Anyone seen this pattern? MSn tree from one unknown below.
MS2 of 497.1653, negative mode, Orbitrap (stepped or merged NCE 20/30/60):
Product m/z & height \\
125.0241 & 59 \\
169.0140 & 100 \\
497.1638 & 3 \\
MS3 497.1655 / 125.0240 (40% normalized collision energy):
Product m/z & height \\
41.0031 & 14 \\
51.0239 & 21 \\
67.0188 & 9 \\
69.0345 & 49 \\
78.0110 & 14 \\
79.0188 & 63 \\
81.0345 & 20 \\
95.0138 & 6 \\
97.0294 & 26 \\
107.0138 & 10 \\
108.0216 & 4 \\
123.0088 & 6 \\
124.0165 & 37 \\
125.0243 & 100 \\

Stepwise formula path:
C23H29O12-, minus C17H24O9 gives C6H5O3-
In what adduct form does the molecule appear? [M-H]-. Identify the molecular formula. C23H30O12. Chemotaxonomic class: Lipids and lipid-like molecules / Saccharolipids. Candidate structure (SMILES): CC(C)(O)C1CC=C(C(=O)OCC2OC(Oc3c(O)cc(C(=O)O)cc3O)C(O)C(O)C2O)CC1.
